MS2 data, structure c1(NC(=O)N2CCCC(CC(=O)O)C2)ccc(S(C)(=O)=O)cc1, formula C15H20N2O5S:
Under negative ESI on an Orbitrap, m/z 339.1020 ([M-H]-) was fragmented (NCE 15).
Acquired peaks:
142.087|999,339.101|168,295.112|127,61.988|125
